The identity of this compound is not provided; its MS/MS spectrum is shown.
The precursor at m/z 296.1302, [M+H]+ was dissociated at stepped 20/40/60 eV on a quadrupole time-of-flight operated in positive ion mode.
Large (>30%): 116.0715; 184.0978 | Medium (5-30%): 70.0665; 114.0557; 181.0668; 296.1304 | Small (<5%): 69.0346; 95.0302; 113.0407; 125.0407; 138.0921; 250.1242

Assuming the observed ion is [M+H]+, M is 296.1302 - 1.0073 = 295.1229 Da.
Note: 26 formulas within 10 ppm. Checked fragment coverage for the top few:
C8H18FN7O2S +0.9 ppm, 100%
C15H18FNO4 +3.2 ppm, 100%
C9H19FN5O3P +6.7 ppm, 100%
C8H15F2N7O3 +8.4 ppm, 100%
The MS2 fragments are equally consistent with C15H18FNO4 and with C8H15F2N7O3; C15H18FNO4 is the formula (+3.2 ppm, RDBE 7).
Top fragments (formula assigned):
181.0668 C10H10FO2+, loss of C5H9NO2
125.0407 C7H6FO+, loss of C8H13NO3
116.0715 C5H10NO2+, loss of C10H9FO2
114.0557 C5H8NO2+, loss of C10H11FO2
70.0665 C4H8N+, loss of C11H11FO4; pyrrolinium (proline/pyrrolidine immonium)
Here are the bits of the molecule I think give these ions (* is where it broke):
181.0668 *C(=O)CCCOc1cccc(F)c1
125.0407 *COc1cccc(F)c1
116.0715 *N1CCCC1C(=O)O
114.0557 *N1CCCC1C(=O)O
Pretty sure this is O=C(O)C1CCCN1C(=O)CCCOc1cccc(F)c1 - formula checks out as C15H18FNO4.
